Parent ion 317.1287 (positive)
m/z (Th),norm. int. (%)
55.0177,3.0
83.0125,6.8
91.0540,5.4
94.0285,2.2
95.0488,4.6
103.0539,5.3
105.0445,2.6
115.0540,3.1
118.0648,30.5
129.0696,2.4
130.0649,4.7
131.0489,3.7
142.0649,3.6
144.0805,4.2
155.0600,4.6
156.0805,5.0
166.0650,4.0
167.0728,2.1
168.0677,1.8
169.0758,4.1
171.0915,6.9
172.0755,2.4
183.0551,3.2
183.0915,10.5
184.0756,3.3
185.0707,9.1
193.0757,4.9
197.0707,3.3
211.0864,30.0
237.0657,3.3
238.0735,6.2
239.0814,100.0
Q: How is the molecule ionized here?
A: [M+H]+
Q: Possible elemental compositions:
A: C11H18FN6O2P (+0.4 ppm), C20H16N2O2 (+0.8 ppm), C14H22Cl2N4 (-2.3 ppm), C15H16F4N2O (+4.9 ppm); 27 CHNOPSFCl formulas within 5 ppm
Q: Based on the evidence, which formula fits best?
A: C20H16N2O2
Q: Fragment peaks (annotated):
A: 239.0814 C14H11N2O2+, 238.0735 C14H10N2O2+, 211.0864 C13H11N2O+, 193.0757 C13H9N2+, 185.0707 C11H9N2O+, 183.0915 C12H11N2+, 156.0805 C11H10N+, 91.0540 C7H7+
Q: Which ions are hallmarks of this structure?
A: 91.0540 = benzyl/tropylium
Q: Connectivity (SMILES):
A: Cc1c(C#N)c(O)c(Cc2ccccc2)c(=O)n1-c1ccccc1
Q: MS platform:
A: Orbitrap ID-X
Q: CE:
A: NCE 60
